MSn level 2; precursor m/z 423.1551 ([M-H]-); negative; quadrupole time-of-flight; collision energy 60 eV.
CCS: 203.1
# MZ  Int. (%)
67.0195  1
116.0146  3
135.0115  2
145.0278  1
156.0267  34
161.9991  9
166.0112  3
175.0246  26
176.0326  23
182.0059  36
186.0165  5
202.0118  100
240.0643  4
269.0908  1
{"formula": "C21H23F3N2O4", "precursor_ion": "C21H22F3N2O4-", "fragments": "240.0643 C12H9F3NO-, 202.0118 C8H3F3NO2-, 182.0059 C8H2F2NO2-, 176.0326 C7H5F3NO-, 166.0112 C8H2F2NO-, 156.0267 C7H4F2NO-, 116.0146 C7H2NO-", "smiles": "FC(F)(F)c1ccc(OCCC)c(NC(=O)C2CCN(C(=O)c3ccco3)CC2)c1"}
